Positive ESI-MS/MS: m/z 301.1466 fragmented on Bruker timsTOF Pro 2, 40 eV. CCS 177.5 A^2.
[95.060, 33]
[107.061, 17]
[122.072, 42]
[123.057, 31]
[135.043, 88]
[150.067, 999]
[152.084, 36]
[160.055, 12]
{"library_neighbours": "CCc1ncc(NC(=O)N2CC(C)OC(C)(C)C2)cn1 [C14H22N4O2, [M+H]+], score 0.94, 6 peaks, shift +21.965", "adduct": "[M+H]+", "neutral_mass": "300.1386", "formula": "C16H17FN4O", "fragments": "152.084 C7H10N3O+; 150.067 C7H8N3O+; 135.043 C6H5N3O+; 122.072 C6H8N3+; 95.060 C5H7N2+", "smiles": "CCc1ncc(NC(=O)N2CCc3ccc(F)cc3C2)cn1"}
